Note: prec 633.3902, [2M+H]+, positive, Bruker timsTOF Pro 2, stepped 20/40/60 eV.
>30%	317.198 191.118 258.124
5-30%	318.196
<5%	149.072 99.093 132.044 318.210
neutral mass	316.1899
formula	C17H24N4O2
precursor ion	C34H49N8O4+
rdbe	8
smiles	o1nc(CCCC)nc1CNc1cccc(C(=O)NC(C)C)c1
